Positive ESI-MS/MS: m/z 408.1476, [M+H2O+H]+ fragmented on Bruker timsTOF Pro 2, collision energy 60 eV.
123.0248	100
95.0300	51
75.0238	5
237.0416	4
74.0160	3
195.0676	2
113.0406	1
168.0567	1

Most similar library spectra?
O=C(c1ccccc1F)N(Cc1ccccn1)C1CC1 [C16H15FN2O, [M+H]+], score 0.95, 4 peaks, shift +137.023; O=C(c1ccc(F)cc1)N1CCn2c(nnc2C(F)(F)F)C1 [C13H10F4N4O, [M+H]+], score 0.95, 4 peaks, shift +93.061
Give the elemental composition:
C21H16FN5O2
Top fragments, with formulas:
123.0248 C7H4FO+, 95.0300 C6H4F+
Candidate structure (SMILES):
COCCn1c(NC(=O)c2ccc(F)cc2)c(C#N)c2nc3ccccc3nc21
